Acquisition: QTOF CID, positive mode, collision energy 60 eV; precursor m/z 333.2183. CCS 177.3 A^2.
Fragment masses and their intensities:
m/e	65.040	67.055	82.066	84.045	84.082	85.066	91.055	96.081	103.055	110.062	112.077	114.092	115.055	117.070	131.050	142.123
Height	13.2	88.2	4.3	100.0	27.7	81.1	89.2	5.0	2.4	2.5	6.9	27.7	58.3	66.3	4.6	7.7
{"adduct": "[M+H]+", "precursor_ion": "C19H29N2O3+", "formula": "C19H28N2O3", "rdbe": "7", "name": "N-(1-methoxy-3-phenylpropan-2-yl)-7-methyl-5-oxa-8-azaspiro[3.5]nonane-8-carboxamide", "smiles": "COCC(Cc1ccccc1)NC(=O)N1CC2(CCC2)OCC1C"}
